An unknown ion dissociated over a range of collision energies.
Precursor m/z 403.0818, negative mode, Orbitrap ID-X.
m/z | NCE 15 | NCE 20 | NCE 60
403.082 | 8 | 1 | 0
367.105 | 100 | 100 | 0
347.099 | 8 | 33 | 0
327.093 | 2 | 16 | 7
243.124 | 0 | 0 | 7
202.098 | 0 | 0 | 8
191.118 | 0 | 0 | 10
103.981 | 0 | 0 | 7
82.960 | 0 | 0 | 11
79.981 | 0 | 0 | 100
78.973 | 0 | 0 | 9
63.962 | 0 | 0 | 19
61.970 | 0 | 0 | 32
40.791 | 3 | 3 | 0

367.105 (C13H18F3N4O3S-) is most intense at low collision energy but is overtaken by 79.981 (H2NO2S-) at high collision energy.
ADDUCT: [M+Cl]-
FORMULA: C13H19F3N4O3S
SMILES: Cc1nn(CC(F)(F)F)cc1C(=O)N1CCCC(CS(N)(=O)=O)C1
